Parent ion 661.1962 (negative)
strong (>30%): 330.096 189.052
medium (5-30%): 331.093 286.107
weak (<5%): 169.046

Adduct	[2M-H]-
Formula	C18H15F2NO3
Fragments	189.052 C12H7F2-, 169.046 C12H6F-
Rdbe	11
Smiles	O=C(O)C1CCN(C(=O)c2ccc(-c3ccc(F)cc3)cc2F)C1
Instrument	Bruker timsTOF Pro 2
Collision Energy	20/40/60 eV combined
Ccs	245.1
